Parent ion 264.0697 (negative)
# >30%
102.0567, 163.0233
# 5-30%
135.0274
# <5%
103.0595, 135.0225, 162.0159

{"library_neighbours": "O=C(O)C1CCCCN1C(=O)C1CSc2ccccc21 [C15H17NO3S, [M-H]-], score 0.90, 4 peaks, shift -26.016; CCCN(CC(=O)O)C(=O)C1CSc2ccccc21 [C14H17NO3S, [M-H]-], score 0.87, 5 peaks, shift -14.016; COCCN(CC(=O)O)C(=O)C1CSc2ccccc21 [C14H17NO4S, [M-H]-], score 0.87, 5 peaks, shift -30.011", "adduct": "[M-H]-", "formula": "C13H15NO3S", "precursor_ion": "C13H14NO3S-", "fragments": "163.0233 C9H7OS-, 135.0274 C8H7S-, 102.0567 C4H8NO2-", "smiles": "O=C(O)CN(CC)C(=O)C1CSc2ccccc21", "instrument": "Bruker timsTOF Pro 2", "collision_energy": "40 eV", "ccs": "161.9"}
